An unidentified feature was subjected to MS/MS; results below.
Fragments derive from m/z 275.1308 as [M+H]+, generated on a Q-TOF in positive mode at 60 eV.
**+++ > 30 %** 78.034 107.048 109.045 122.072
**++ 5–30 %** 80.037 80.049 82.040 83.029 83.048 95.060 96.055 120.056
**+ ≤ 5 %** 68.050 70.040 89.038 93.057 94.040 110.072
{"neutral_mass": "274.1230", "precursor_ion": "C14H16FN4O+", "fragments": "122.072 C6H8N3+; 120.056 C6H6N3+; 109.045 C7H6F+; 82.040 C3H4N3+; 78.034 C5H4N+", "diagnostic_ions": "109.045 = fluorobenzyl", "formula": "C14H15FN4O", "rdbe": "9", "groups": "amide; benzene ring; aryl fluoride", "name": "2-(4-fluorophenyl)-N-[1-(4H-1,2,4-triazol-3-yl)cyclobutyl]acetamide", "smiles": "O=C(Cc1ccc(F)cc1)NC1(c2nnc[nH]2)CCC1"}
